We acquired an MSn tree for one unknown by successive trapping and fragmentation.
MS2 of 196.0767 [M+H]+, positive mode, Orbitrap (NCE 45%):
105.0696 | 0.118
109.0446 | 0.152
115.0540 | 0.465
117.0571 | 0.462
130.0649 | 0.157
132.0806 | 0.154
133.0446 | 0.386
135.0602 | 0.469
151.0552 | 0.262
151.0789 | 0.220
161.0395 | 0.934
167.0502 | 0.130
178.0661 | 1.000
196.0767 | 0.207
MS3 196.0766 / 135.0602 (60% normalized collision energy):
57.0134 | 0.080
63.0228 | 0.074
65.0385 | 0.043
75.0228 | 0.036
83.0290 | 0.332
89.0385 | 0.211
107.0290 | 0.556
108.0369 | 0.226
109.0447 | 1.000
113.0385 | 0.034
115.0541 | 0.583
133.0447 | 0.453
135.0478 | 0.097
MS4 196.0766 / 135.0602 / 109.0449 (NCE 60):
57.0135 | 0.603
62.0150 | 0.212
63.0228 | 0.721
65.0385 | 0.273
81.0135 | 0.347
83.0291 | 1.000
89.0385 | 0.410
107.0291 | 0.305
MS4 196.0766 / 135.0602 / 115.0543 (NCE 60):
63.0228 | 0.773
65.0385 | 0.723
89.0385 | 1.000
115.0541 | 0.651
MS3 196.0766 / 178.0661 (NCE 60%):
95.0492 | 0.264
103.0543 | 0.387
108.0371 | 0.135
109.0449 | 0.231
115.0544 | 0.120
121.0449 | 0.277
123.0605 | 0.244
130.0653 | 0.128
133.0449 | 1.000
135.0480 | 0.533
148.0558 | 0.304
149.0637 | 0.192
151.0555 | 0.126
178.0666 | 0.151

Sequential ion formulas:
C10H11FNO2+, minus CH3NO2 gives C9H8F+, minus C2H2 gives C7H6F+
C10H11FNO2+, minus CH3NO2 gives C9H8F+, minus FH gives C9H7+
C10H11FNO2+, minus H2O gives C10H9FNO+
From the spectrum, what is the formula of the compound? C10H10FNO2. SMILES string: O=C(O)c1cc(F)cc2c1CNCC2.
